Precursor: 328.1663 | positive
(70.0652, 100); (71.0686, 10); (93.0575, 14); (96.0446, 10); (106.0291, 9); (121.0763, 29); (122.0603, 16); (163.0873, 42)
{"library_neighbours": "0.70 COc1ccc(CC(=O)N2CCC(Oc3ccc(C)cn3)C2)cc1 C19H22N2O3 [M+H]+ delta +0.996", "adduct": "[M+H]+", "neutral_mass": "327.1583", "candidate_formulas": "C9H23FN7O3P (+1.9 ppm), C18H21N3O3 (+2.2 ppm), C17H26ClNO3 (-3.4 ppm), C10H25N5O5S (+4.2 ppm), C9H26N7O2PS (-4.9 ppm); 18 CHNOPSFCl formulas within 5 ppm", "formula": "C18H21N3O3", "fragments": "163.0873 C9H11N2O+; 121.0763 C7H9N2+; 70.0652 C4H8N+", "instrument": "Orbitrap ID-X", "collision_energy": "60% (normalized)"}
